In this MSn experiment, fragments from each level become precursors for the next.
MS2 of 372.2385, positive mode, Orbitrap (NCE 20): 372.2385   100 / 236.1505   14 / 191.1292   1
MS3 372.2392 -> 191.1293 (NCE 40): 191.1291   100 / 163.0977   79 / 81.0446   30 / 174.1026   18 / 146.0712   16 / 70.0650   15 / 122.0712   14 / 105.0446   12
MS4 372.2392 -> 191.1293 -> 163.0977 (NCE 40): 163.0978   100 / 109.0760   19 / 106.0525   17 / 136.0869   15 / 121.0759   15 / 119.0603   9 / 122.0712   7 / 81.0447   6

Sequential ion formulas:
C20H30N5O2+ -(C10H15NO2)-> C10H15N4+ -(C2H4)-> C8H11N4+
What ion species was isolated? [M+H]+
Write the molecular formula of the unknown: C20H29N5O2
Candidate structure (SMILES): Cc1nc(C(=O)N2CC=CCC23CCOCC3)nc(N2CCC(N)C2)c1C
